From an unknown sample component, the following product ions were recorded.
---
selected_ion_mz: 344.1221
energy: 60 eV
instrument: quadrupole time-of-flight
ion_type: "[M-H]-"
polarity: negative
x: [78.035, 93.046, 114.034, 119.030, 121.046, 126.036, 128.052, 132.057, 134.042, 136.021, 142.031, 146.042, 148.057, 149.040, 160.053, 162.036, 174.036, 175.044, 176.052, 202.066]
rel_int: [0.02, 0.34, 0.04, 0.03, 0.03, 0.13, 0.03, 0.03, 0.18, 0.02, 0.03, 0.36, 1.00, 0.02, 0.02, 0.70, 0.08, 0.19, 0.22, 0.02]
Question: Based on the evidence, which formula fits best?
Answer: C18H17F2N3O2
Question: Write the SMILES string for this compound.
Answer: O=C(CNC(=O)C1(c2ccc(F)cc2F)CCC1)Nc1cccnc1
Question: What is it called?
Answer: 2-{[1-(2,4-difluorophenyl)cyclobutyl]formamido}-N-(pyridin-3-yl)acetamide
